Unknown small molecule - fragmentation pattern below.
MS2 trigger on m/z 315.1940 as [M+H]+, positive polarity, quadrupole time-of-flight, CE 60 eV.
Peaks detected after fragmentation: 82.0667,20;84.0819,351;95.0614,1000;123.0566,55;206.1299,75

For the [M+H]+ case the neutral comes to 315.1940 - 1.0073 = 314.1867 Da.
How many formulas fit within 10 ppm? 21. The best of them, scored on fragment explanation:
C13H23FN6O2 +0.2 ppm, 100%
C14H27N4O2P -1.4 ppm, 100%
C15H27ClN4O -2.0 ppm, 100%
C16H22N6O +3.9 ppm, 100%
C15H26N2O5 +8.1 ppm, 100%
Peak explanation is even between C16H22N6O and C15H26N2O5. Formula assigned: C16H22N6O (+3.9 ppm, RDBE 9).
Subformula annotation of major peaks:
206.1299 C11H16N3O+, loss of C5H7N3
123.0566 C6H7N2O+, loss of C10H16N4
95.0614 C5H7N2+, loss of C11H16N4O
84.0819 C5H10N+, loss of C11H13N5O
Fragment-to-structure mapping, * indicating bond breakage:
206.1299 *CC1CCCN1C(=O)Cc1ccnn1C
123.0566 *C(=O)Cc1ccnn1C
95.0614 *Cc1ccnn1C
84.0819 *CC1CCCN1*
The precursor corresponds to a C16H22N6O species with structure Cn1nccc1CC(=O)N1CCCC1Cn1cc(C2CC2)nn1.
